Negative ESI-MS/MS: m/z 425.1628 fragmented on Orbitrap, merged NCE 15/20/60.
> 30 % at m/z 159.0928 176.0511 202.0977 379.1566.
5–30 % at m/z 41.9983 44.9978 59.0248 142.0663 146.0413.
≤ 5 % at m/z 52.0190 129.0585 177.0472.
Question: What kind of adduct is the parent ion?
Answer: [M+HCOO]-
Question: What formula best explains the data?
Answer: C21H21FN4O2
Question: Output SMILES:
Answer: O=C(NCCc1c[nH]c2ccccc12)NC1CC(=O)N(c2ccc(F)cc2)C1
